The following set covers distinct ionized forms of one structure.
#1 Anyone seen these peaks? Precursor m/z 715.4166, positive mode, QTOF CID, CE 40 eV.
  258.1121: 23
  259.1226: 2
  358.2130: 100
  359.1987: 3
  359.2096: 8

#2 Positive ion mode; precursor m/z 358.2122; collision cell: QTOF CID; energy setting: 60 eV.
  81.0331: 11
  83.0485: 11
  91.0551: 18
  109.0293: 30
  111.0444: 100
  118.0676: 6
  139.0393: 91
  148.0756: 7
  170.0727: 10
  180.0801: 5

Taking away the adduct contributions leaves 357.2047 from 715.4166 as [2M+H]+, 357.2049 from 358.2122 as [M+H]+.
Composition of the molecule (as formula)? C20H27N3O3. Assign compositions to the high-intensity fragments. from the [M+H]+ precursor, 139.0393 C7H7O3+, 111.0444 C6H7O2+, 109.0293 C6H5O2+, 91.0551 C7H7+, 83.0485 C5H7O+. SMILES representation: c1(C(=O)NCc2ccc(CN3CCN(C)CC3)cc2)ccc(COC)o1.
